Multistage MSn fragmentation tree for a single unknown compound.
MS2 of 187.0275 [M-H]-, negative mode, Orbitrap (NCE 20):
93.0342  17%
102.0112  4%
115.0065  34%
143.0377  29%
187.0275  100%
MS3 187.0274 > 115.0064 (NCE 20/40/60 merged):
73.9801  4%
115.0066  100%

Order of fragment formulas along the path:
C7H8ClN2O2- -(C3H4O2)-> C4H4ClN2-
- State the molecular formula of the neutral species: C7H9ClN2O2
- Please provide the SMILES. Cc1nn(C(C)C(=O)O)cc1Cl
